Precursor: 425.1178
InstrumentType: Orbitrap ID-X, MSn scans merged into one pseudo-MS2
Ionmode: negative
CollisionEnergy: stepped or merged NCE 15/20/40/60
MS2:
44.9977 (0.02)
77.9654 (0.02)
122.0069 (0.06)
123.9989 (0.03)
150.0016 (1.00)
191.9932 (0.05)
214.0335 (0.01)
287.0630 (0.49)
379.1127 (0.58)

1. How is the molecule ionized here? [M+HCOO]-
2. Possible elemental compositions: C21H20N2O3S (+0.4 ppm), C24H16F4 (+2.1 ppm), C17H24F3O2PS (+2.4 ppm), C18H18F2N2O5 (+3.2 ppm); 74 CHNOPSFCl formulas within 5 ppm
3. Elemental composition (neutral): C21H20N2O3S
4. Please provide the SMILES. COc1ccc(OCC(=O)Nc2ccc(SCc3cccnc3)cc2)cc1
